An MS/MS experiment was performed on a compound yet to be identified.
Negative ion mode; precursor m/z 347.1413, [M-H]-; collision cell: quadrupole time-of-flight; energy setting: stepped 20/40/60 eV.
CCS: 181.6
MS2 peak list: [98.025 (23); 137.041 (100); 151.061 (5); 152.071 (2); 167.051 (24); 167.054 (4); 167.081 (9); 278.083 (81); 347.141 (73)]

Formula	C18H21FN2O4
Smiles	O=C(NCCc1cc(F)cc2c1OCOC2)C1CC(=O)N(C2CC2)C1
